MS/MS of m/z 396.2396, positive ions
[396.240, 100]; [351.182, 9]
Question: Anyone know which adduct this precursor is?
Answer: [M+H]+
Question: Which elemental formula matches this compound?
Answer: C22H29N5O2
Question: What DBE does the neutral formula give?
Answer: 11
Question: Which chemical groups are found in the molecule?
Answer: amide; lactam; tertiary amine; benzene ring; pyridine; piperazine
Question: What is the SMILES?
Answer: CN(C)CCN1CC(C(=O)N2CCN(c3ccnc4ccccc34)CC2)CC1=O
Question: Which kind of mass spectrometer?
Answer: Orbitrap ID-X
Question: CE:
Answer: NCE 20
